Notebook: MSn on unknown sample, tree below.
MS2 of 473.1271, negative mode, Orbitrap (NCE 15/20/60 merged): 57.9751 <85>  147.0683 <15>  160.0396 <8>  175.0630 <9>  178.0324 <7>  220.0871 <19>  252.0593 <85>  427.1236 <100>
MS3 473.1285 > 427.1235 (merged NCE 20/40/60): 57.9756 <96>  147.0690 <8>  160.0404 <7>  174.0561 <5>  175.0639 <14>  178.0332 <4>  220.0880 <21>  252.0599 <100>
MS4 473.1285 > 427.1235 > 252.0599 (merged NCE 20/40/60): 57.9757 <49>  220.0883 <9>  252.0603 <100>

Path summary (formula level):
C25H21N4O4S- -(CH2O2)-> C24H19N4O2S- -(C10H9NO2)-> C14H10N3S-
1. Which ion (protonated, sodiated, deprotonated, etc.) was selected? [M+HCOO]-
2. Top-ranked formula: C24H20N4O2S
3. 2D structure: CC(=O)Nc1ccc(C(=O)CSc2nnc(-c3ccccc3)n2-c2ccccc2)cc1
